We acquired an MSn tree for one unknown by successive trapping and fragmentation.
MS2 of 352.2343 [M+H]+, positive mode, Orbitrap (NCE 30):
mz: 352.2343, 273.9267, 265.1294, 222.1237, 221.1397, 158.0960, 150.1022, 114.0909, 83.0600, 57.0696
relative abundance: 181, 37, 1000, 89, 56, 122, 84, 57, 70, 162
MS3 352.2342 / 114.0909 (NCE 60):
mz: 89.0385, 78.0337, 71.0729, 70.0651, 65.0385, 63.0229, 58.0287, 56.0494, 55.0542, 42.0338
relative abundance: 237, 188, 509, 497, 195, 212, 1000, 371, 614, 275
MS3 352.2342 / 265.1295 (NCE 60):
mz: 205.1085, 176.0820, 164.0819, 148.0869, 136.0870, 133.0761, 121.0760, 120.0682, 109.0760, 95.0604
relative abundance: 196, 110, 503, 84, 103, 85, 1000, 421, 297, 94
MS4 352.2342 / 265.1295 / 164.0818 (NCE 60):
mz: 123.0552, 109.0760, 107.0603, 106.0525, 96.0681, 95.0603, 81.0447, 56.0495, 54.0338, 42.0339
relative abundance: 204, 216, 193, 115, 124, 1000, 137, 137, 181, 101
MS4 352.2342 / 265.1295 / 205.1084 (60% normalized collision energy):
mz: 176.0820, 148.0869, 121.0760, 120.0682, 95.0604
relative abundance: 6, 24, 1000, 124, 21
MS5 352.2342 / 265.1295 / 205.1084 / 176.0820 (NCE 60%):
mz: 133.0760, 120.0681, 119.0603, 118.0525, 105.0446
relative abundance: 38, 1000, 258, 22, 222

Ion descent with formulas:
C17H30N5O3+, minus C11H18N4O2 gives C6H12NO+
C17H30N5O3+, minus C5H13N gives C12H17N4O3+, minus C4H7NO2 gives C8H10N3O+
C17H30N5O3+, minus C5H13N gives C12H17N4O3+, minus C2H4O2 gives C10H13N4O+, minus CH3N gives C9H10N3O+
formula	C17H29N5O3
smiles	COCC(=O)NC1CN(C(=O)N(C)CC(C)C)CC1c1nccn1C
